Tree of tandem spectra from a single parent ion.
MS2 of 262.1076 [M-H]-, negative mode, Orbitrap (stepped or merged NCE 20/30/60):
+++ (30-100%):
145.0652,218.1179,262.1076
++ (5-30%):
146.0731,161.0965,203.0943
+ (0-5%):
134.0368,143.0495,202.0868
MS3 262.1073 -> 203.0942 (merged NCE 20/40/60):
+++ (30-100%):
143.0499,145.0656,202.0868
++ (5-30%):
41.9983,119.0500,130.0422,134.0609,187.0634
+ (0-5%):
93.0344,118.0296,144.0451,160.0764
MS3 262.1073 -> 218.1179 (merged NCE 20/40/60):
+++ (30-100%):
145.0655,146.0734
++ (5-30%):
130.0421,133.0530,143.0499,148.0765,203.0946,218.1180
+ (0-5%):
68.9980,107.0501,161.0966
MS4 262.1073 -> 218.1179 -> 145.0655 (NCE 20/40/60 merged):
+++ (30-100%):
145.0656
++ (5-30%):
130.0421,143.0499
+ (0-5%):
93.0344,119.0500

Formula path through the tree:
C14H16NO4- -(C2H3O2)-> C12H13NO2-
C14H16NO4- -(CO2)-> C13H16NO2- -(C3H7NO)-> C10H9O-
FORMULA: C14H17NO4
SMILES: COc1ccc(C2C(C(=O)O)CCC(=O)N2C)cc1
NAME: 2-(4-methoxyphenyl)-1-methyl-6-oxopiperidine-3-carboxylic acid
